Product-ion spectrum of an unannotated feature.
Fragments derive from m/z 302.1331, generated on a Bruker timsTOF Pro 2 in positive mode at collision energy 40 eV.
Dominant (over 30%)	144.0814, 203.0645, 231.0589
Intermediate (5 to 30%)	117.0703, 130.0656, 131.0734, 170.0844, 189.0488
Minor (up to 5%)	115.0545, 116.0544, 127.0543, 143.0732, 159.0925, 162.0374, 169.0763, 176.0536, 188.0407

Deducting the [M+H]+ adduct from the precursor gives 302.1331 - 1.0073 = 301.1258 Da.
Mass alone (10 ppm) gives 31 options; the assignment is C16H19N3OS, error +3.1 ppm, RDBE 9.
Going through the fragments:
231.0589 C12H11N2OS+, loss of pyrrolidine (C4H9N)
203.0645 C11H11N2S+, loss of C5H9NO
189.0488 C10H9N2S+, loss of C6H11NO
Bond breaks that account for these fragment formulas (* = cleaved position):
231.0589 *C(=O)CSc1nccn1-c1cccc(C)c1
203.0645 *CSc1nccn1-c1cccc(C)c1
189.0488 *Sc1nccn1-c1cccc(C)c1
Hence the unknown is Cc1cccc(-n2ccnc2SCC(=O)N2CCCC2)c1, corresponding to C16H19N3OS.
